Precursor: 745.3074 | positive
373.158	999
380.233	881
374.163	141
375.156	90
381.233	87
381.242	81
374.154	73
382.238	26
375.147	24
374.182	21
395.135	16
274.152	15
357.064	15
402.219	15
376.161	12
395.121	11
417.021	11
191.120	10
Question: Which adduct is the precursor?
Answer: [2M+H]+
Question: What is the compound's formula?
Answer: C20H24N2O3S
Question: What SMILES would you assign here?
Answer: CC(NC(=O)NCC1(c2ccccc2)CC1)c1ccc(S(C)(=O)=O)cc1
Question: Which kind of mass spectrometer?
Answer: Bruker timsTOF Pro 2
Question: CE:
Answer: 20 eV
Question: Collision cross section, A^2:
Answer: 261.9
